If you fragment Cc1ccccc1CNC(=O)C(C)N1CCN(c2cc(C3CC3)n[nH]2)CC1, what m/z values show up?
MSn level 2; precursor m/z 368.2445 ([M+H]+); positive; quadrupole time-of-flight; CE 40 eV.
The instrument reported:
strong (>30%): 219.1609 [C12H19N4+] 190.1223 [C12H16NO+]
medium (5-30%): 150.1031 [C8H12N3+] 176.1191 [C10H14N3+]
weak (<5%): 175.0990 [C9H11N4+] 124.0872 [C6H10N3+] 204.1377 [C13H18NO+] 162.1029 [C9H12N3+] 105.0702 [C8H9+]
